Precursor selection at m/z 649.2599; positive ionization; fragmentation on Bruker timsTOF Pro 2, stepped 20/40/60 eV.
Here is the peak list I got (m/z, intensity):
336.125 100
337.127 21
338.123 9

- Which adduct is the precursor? [2M+Na]+
- What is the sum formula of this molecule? C15H23NO4S
